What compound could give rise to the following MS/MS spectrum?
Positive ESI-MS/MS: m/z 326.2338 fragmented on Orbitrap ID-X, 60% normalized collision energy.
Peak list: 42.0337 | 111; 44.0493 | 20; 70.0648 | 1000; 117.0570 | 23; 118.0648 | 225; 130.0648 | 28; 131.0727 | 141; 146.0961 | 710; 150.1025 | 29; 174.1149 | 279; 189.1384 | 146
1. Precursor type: [M+H]+
2. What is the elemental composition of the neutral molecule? C19H27N5
3. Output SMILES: Cc1ccccc1N1CCN(CCc2nnc3n2CCCC3)CC1
4. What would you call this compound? Dapiprazole
